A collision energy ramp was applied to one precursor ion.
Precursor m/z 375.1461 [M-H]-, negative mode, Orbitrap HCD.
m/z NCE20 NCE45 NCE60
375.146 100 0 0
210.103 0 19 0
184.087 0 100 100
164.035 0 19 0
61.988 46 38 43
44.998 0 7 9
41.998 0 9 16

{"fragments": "210.103 C13H12N3-, 164.035 C8H6NO3-, 41.998 CNO-", "formula": "C21H20N4O3", "smiles": "O=C(c1ccc2c(c1)OCO2)N1CCN(c2cc(-c3ccccc3)[nH]n2)CC1"}
